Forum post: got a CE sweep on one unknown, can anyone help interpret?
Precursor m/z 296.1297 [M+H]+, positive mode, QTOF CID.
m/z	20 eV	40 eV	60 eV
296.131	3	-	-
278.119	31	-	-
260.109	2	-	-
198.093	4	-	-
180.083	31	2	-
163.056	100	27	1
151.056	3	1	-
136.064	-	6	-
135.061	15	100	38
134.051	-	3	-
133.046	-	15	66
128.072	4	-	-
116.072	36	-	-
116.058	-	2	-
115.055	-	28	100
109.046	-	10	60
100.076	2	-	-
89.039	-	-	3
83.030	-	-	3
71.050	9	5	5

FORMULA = C15H18FNO4
SMILES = O=C(O)C(CNC(=O)C1CCCO1)Cc1cccc(F)c1
